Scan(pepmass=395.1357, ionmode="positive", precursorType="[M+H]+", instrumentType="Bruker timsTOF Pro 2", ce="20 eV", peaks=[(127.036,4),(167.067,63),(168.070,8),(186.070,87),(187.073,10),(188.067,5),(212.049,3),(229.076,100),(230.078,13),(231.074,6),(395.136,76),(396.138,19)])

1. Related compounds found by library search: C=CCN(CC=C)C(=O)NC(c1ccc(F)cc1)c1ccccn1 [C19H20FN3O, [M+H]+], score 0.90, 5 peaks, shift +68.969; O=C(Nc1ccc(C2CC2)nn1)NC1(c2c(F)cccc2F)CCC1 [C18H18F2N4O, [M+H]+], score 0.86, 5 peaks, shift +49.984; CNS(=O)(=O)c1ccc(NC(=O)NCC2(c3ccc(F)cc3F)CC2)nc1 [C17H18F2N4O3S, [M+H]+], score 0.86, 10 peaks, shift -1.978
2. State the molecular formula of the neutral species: C18H20F2N4O2S
3. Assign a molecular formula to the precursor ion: C18H21F2N4O2S+
4. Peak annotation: 167.067 C10H9F2+, 127.036 C7H5F2+
5. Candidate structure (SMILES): O=C(Nc1nnc(C2CCOCC2)s1)NC1(c2c(F)cccc2F)CCC1
